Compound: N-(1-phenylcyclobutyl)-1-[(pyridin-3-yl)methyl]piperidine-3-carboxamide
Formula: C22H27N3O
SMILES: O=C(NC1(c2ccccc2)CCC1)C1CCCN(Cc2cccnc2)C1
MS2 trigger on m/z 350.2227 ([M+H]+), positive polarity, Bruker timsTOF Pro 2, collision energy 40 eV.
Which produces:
220.1451;0.07 / 203.1185;0.21 / 194.0970;0.02 / 175.1236;0.28 / 135.0923;0.03 / 131.0860;1.00 / 129.0707;0.08 / 127.0871;0.32 / 116.0630;0.06 / 115.0553;0.02 / 110.0607;0.07 / 103.0549;0.43 / 94.0659;0.35 / 92.0507;0.24 / 91.0549;0.30 / 84.0816;0.06
